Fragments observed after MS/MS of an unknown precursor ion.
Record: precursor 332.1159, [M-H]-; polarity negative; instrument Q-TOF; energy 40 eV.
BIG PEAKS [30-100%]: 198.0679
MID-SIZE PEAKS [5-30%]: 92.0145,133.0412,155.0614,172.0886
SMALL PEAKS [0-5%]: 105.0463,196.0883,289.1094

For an [M-H]- ion, the uncharged species has mass 332.1159 + 1.0073 = 333.1232 Da.
57 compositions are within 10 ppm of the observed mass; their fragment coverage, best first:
C15H16FN5O3 -1.6 ppm, 100%
C18H15N5O2 +1.8 ppm, 100%
C16H20N3O3P -3.2 ppm, 100%
C17H20ClN3O2 -3.7 ppm, 100%
Fragment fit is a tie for C18H15N5O2 and C15H16FN5O3. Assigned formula C18H15N5O2 (+1.8 ppm, RDBE 14).
The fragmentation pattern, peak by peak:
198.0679 C11H8N3O-, loss of C7H6N2O
172.0886 C10H10N3-, loss of C8H4N2O2
155.0614 C10H7N2-, loss of C8H7N3O2
133.0412 C7H5N2O-, loss of C11H9N3O
Annotation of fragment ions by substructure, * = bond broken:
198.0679 *C(=O)Nc1cccc(-c2ncc(C)[nH]2)c1
172.0886 *Nc1cccc(-c2ncc(C)[nH]2)c1
155.0614 *c1cccc(-c2ncc(C)[nH]2)c1
133.0412 *c1cc(-c2ccco2)[nH]n1
Hit: 5-(furan-2-yl)-N-[3-(5-methyl-1H-imidazol-2-yl)phenyl]-1H-pyrazole-3-carboxamide, C18H15N5O2, n1cc(C)[nH]c1-c1cccc(NC(=O)c2cc(-c3ccco3)[nH]n2)c1
